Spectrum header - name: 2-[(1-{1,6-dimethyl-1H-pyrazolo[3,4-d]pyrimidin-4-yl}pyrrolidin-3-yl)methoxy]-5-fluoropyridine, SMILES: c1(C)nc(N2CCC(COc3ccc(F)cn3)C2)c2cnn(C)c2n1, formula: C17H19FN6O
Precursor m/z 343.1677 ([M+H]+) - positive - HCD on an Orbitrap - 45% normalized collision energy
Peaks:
|| m/z || intensidade ||
|| 176.0931 || 100 ||
|| 230.1402 || 81 ||
|| 202.1087 || 25 ||
|| 343.1674 || 18 ||
|| 147.0665 || 9 ||
|| 67.0541 || 4 ||
|| 213.1136 || 4 ||
|| 180.0819 || 3 ||
|| 228.1245 || 2 ||
|| 84.0807 || 2 ||
|| 114.0349 || 2 ||
|| 164.0931 || 2 ||
